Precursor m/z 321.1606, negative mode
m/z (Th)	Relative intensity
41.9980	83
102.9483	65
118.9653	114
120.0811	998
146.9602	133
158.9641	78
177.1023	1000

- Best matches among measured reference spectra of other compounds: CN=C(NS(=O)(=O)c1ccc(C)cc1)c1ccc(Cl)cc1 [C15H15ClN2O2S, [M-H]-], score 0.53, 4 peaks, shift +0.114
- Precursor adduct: [M-H]-
- Candidate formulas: C20H22N2O2 (-0.8 ppm), C17H26ClF3 (+1.1 ppm), C12H26N4O4S (+1.2 ppm), C17H23FN2O3 (-4.3 ppm); 14 CHNOPSFCl formulas within 5 ppm
- Formula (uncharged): C20H22N2O2
- Diagnostic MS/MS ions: 41.9980 = cyanate
- Elucidated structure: Cc1ccc(NC(=O)CN2CC(c3ccccc3)CC2=O)cc1C
- Instrument: Orbitrap ID-X
- Which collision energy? NCE 60
